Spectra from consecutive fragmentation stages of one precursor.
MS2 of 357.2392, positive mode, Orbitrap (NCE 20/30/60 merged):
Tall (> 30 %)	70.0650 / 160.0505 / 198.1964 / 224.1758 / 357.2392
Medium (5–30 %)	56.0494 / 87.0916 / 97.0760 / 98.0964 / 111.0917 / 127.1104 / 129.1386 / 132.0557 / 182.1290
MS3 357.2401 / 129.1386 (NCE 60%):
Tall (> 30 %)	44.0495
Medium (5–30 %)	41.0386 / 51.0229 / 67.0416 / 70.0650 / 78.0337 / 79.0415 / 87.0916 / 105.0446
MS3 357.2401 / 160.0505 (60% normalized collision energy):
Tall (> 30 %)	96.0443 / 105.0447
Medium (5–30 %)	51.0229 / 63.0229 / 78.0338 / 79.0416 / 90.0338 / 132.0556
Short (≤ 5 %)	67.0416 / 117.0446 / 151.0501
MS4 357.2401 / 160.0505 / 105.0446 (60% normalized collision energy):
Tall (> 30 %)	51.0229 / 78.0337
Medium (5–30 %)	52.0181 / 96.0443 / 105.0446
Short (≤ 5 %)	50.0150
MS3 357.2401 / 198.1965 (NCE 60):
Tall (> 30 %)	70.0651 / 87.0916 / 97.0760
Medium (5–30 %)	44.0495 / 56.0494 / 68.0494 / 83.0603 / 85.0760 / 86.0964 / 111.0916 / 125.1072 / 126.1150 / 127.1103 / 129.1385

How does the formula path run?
C19H29N6O+, minus C12H12N4O gives C7H17N2+
C19H29N6O+, minus C11H23N3 gives C8H6N3O+, minus C2HNO gives C6H5N2+
C19H29N6O+, minus C8H5N3O gives C11H24N3+
ADDUCT	[M+H]+
FORMULA	C19H28N6O
SMILES	CC(C)N1CCN(C2CCN(C(=O)Nc3cnn4ccccc34)C2)CC1
